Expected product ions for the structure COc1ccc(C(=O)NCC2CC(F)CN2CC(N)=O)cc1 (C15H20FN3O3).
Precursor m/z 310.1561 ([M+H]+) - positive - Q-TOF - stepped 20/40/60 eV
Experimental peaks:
[77.040] 13, [92.027] 7, [94.066] 3, [107.050] 9, [114.072] 4, [135.045] 100, [158.109] 4, [159.094] 7, [265.135] 30, [310.157] 36
